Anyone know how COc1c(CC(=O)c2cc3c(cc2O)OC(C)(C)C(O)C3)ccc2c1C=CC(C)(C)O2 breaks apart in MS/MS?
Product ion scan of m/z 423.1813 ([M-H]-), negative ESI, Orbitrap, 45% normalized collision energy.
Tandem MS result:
High (above 30% of base peak): 187.0759 [C12H11O2-], 188.0836 [C12H12O2-], 214.0632 [C13H10O3-], 336.0990 [C20H16O5-], 390.1462 [C24H22O5-], 408.1567 [C24H24O6-] | Mid (5-30%): 193.0865 [C11H13O3-], 318.0881 [C20H14O4-], 319.0965 [C20H15O4-], 391.1535 [C24H23O5-], 405.1685 [C25H25O5-], 423.1810 [C25H27O6-]
